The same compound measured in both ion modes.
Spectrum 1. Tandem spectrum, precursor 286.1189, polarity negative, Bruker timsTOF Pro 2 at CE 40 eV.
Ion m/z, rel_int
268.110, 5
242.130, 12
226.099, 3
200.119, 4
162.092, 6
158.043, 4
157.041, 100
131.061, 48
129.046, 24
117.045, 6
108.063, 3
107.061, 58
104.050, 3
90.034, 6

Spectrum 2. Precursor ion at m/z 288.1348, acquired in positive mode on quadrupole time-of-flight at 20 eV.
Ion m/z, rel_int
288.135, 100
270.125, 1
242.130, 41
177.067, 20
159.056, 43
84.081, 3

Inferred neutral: 287.1262 from 286.1189 as [M-H]-, 287.1275 from 288.1348 as [M+H]+
1. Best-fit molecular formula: C15H17N3O3
2. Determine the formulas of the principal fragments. from the [M+H]+ precursor, 242.130 C14H16N3O+, 159.056 C9H7N2O+, 84.081 C5H10N+
3. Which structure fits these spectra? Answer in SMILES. Cc1cccc2nc(C(=O)N3CCCCC3C(=O)O)cn12
4. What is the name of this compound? (2R)-1-{5-methylimidazo[1,2-a]pyridine-2-carbonyl}piperidine-2-carboxylic acid
